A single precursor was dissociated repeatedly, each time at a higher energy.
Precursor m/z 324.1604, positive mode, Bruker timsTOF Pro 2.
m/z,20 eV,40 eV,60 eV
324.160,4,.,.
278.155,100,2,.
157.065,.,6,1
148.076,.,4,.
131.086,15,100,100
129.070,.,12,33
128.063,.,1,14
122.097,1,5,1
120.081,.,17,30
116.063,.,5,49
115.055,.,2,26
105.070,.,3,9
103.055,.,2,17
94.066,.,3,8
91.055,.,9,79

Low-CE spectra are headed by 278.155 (C19H20NO+); high-CE spectra are headed by 131.086 (C10H11+).
Give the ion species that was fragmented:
[M+H]+
Can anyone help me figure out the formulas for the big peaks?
278.155 C19H20NO+; 131.086 C10H11+; 129.070 C10H9+; 128.063 C10H8+; 120.081 C8H10N+; 116.063 C9H8+; 115.055 C9H7+; 103.055 C8H7+
Write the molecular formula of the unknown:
C20H21NO3
Assigned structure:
CC(C(=O)O)c1cccc(NC(=O)Cc2ccc3c(c2)CCC3)c1
